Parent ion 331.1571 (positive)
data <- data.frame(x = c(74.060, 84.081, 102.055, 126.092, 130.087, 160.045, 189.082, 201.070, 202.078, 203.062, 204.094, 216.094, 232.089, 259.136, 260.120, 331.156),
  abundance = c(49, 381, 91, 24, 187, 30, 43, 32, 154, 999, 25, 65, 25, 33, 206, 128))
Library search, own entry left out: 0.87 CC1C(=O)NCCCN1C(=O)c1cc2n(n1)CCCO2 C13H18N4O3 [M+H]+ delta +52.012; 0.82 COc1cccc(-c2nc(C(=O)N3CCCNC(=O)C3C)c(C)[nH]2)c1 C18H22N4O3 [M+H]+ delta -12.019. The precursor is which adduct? [M+H]+. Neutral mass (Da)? 330.1492. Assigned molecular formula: C17H19FN4O2. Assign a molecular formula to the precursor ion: C17H20FN4O2+. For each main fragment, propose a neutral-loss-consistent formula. 260.120 C14H15FN3O+, 259.136 C14H16FN4+, 216.094 C12H11FN3+, 203.062 C11H8FN2O+, 202.078 C11H9FN3+, 84.081 C5H10N+, 74.060 C3H8NO+. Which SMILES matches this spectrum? Cc1cc(F)ccc1-n1ccc(C(=O)N2CCCNC(=O)C2C)n1. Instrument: Bruker timsTOF Pro 2. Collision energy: 40 eV. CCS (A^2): 178.9.
